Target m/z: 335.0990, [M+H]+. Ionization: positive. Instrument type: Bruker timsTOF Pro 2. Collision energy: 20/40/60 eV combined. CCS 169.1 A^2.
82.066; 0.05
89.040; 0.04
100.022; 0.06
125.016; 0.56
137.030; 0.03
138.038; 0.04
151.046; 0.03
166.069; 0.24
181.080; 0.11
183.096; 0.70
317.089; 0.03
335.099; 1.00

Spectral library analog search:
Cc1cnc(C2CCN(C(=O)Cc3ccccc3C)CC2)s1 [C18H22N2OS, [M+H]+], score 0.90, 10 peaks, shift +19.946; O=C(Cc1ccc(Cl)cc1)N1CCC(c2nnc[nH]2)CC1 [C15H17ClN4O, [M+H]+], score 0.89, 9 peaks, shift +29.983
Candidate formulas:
C12H14ClF3N6 (-1.0 ppm), C17H19ClN2OS (+3.2 ppm), C10H18F3N2O5P (+3.5 ppm), C11H19Cl2F3N4 (-6.5 ppm), C12H13F3N4O4 (+8.5 ppm); 93 CHNOPSFCl formulas within 10 ppm
Elemental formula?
C17H19ClN2OS
Structure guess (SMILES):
Cc1cnc(C2CCN(C(=O)Cc3ccccc3Cl)CC2)s1
